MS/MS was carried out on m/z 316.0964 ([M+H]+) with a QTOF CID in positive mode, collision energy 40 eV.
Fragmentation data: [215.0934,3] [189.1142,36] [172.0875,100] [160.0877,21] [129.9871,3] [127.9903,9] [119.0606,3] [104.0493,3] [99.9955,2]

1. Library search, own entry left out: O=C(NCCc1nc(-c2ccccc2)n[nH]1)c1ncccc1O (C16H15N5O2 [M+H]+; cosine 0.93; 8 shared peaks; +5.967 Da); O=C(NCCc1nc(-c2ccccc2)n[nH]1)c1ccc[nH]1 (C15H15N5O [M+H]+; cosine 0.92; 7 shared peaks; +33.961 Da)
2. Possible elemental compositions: C10H11F2N7O3 (-0.1 ppm), C15H14ClN5O (+1.4 ppm), C9H15F6NO4 (-4.5 ppm); 57 CHNOPSFCl formulas within 10 ppm
3. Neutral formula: C15H14ClN5O
4. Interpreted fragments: 189.1142 C10H13N4+; 172.0875 C10H10N3+; 160.0877 C9H10N3+
5. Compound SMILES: c1(C(=O)NCCc2nc(-c3ccccc3)n[nH]2)cc(Cl)c[nH]1
